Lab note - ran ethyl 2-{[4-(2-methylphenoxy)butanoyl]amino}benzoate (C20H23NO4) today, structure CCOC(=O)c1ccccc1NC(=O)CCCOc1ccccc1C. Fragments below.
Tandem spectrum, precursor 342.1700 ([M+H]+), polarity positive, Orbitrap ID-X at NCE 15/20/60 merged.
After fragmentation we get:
strong, above 30% of base peak:
69.033 [C4H5O+]; 121.064 [C8H9O+]; 159.080 [C11H11O+]; 177.091 [C11H13O2+]
medium, 5-30%:
120.044 [C7H6NO+]; 131.085 [C10H11+]; 146.023 [C8H4NO2+]; 166.086 [C9H12NO2+]; 188.071 [C11H10NO2+]; 234.113 [C13H16NO3+]; 296.128 [C18H18NO3+]; 342.168 [C20H24NO4+]
